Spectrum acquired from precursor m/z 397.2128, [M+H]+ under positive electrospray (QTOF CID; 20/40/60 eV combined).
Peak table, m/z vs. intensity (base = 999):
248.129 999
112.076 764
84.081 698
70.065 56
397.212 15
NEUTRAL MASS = 396.2049
PRECURSOR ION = C23H29N2O4+
FRAGMENTS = 248.129 C14H18NO3+; 112.076 C6H10NO+; 84.081 C5H10N+; 70.065 C4H8N+
DIAGNOSTIC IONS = 70.065 = pyrrolinium (proline/pyrrolidine immonium)
FORMULA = C23H28N2O4
RDBE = 11
GROUPS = amide, alcohol, methoxy, secondary amine, benzene ring, pyrrolidine
SMILES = COc1cc(CNC2c3ccccc3CC2O)ccc1OCC(=O)N1CCCC1
